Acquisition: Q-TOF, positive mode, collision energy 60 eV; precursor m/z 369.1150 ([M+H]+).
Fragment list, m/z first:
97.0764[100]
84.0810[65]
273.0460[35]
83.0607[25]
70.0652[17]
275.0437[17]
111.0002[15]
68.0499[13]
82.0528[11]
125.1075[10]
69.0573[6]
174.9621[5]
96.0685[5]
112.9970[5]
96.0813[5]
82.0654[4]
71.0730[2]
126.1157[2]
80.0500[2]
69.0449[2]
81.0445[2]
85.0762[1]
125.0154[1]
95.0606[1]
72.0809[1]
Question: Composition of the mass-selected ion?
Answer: C16H22ClN4O2S+
Question: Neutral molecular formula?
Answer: C16H21ClN4O2S
Question: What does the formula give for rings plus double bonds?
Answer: 8
Question: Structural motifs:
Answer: tertiary amine, sulfonamide, benzene ring, piperazine, imidazole, aryl chloride
Question: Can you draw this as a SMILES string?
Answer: O=S(=O)(c1ccc(Cl)cc1)N1CCN(CCCn2ccnc2)CC1
